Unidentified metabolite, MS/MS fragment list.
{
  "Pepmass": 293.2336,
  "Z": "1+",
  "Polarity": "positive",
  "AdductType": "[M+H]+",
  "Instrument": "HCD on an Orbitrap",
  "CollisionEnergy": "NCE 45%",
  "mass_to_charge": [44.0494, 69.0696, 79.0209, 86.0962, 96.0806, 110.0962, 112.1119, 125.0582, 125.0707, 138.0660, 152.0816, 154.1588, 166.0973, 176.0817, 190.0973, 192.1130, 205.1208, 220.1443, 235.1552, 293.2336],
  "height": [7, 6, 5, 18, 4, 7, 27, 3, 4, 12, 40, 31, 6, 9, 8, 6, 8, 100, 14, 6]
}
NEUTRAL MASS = 292.2263
PRECURSOR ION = C16H29N4O+
FRAGMENTS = 220.1443 C12H18N3O+; 154.1588 C10H20N+; 152.0816 C7H10N3O+
FORMULA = C16H28N4O
RDBE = 5
GROUPS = methoxy; tertiary amine; aniline nitrogen; piperidine; pyrimidine
SMILES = COc1c(C)ncnc1N1CCC(CN(C)C(C)C)CC1
